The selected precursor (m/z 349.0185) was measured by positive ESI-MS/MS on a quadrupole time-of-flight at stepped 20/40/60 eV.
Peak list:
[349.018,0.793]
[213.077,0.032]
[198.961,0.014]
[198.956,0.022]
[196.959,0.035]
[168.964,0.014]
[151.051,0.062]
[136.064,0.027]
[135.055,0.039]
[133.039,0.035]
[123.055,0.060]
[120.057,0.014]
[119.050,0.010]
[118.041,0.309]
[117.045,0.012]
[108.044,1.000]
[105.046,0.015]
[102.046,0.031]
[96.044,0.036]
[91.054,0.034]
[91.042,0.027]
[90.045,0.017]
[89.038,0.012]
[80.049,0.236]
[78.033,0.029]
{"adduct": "[M+H]+", "formula": "C15H13BrN2O3", "groups": "amide, phenol, benzene ring, pyridine, aryl bromide", "smiles": "O=C(NCc1ccc(O)nc1)C1Cc2cc(Br)ccc2O1"}
